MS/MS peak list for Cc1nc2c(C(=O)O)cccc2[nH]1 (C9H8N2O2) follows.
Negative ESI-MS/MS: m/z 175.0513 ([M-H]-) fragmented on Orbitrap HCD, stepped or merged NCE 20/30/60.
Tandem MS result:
above 30% of base peak:
131.0609 [C8H7N2-],175.0509 [C9H7N2O2-],130.0530 [C8H6N2-]
5-30%:
44.9977 [CHO2-]
below 5%:
162.0427 [C8H6N2O2-]
